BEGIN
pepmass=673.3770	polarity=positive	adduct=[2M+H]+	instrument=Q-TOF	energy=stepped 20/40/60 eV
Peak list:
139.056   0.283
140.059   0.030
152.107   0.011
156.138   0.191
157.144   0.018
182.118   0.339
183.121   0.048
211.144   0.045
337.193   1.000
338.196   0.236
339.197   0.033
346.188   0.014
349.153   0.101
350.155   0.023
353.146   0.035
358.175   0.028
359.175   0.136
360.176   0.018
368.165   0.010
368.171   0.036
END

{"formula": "C18H25FN2O3", "precursor_ion": "C36H51F2N4O6+", "smiles": "COc1ccc(CNC(=O)N2CCC(C3CCOCC3)C2)cc1F"}
